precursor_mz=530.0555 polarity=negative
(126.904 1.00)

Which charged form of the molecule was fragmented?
[M-H]-
Q: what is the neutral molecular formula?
C21H21F3IN3O2
Peak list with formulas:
126.904 I-
Telltale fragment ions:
126.904 = iodide
Assigned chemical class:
Benzenoids > Benzene and substituted derivatives > Benzoic acids and derivatives
Substructures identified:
amide, alcohol, secondary amine, aniline nitrogen, benzene ring, piperidine, aryl fluoride
Tentative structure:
O=C(c1ccc(F)c(F)c1Nc1ccc(I)cc1F)N1CC(O)(C2CCCCN2)C1
Exam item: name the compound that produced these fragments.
Cobimetinib
Instrument:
Orbitrap ID-X
Collision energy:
NCE 60
